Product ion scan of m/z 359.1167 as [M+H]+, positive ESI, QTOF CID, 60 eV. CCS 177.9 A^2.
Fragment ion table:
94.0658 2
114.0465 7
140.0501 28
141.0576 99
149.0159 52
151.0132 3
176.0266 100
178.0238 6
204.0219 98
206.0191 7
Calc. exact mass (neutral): 358.1084
Which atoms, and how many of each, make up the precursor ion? C19H20ClN2O3+
Formula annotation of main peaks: 204.0219 C11H7ClNO+; 176.0266 C10H7ClN+; 141.0576 C10H7N+; 140.0501 C10H6N+
Fragment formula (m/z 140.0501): C10H6N+
Interpret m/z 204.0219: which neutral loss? C8H13NO2
Provide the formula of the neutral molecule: C19H19ClN2O3
Rings/DBs: 11
Functional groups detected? carboxylic acid, amide, benzene ring, pyridine, piperidine, aryl chloride
Candidate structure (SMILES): Cc1ccc2cc(Cl)cc(C(=O)N3CC4CCC3C(C(=O)O)C4)c2n1
